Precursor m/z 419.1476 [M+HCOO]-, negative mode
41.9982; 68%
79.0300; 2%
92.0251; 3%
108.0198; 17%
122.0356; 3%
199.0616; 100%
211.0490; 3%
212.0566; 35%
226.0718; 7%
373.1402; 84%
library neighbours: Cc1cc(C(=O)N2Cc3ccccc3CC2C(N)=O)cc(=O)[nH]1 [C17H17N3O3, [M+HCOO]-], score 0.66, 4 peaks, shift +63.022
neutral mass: 374.1491
formula: C20H18N6O2
diagnostic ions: 41.9982 = cyanate
smiles: Cc1ccc(C)c(NC(=O)Cn2cnc(-c3noc(-c4ccncc4)n3)c2)c1
instrument: Orbitrap ID-X, MSn scans merged into one pseudo-MS2
collision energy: merged NCE 15/20/40/60
